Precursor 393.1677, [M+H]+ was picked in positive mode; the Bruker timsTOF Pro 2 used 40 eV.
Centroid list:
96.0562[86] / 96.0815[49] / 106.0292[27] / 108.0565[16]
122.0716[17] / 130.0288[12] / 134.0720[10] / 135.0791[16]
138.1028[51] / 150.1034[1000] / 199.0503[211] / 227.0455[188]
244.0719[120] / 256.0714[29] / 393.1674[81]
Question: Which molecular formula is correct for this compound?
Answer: C20H20N6O3
Question: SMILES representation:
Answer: Cc1noc2nc(-c3ccco3)cc(C(=O)NCc3nnc4n3CCCCC4)c12
